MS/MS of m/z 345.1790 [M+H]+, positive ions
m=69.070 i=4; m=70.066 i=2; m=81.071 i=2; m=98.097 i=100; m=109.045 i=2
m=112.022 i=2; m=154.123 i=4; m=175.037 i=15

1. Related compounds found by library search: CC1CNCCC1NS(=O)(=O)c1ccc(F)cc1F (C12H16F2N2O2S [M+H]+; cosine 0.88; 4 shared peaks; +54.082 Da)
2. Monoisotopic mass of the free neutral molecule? 344.1712
3. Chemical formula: C17H23F3N2O2
4. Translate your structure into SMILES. CCC(=O)N1CCC(NCc2cccc(OC(F)(F)F)c2)C(C)C1
5. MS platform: Bruker timsTOF Pro 2
6. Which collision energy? 40 eV
7. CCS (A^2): 178.1
